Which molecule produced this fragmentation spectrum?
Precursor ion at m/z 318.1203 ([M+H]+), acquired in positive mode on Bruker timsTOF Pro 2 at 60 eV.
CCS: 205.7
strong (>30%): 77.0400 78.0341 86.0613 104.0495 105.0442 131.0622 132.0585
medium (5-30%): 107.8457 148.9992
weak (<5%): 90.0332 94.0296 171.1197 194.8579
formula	C14H15N5O4
smiles	O=C(O)C1COCCN1C(=O)Cc1ccc(-n2cnnn2)cc1
name	4-{2-[4-(1H-1,2,3,4-tetrazol-1-yl)phenyl]acetyl}morpholine-3-carboxylic acid
